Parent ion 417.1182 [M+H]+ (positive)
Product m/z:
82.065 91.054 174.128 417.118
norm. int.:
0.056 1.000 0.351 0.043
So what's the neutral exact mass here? 416.1099. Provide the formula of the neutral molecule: C21H25BrN2O2. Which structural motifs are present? amide; tertiary amine; benzene ring; piperidine; aryl bromide. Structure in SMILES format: O=C(CCOc1ccc(Br)cc1)NC1CCN(Cc2ccccc2)CC1. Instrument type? Bruker timsTOF Pro 2. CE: 40 eV. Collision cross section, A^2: 190.2.
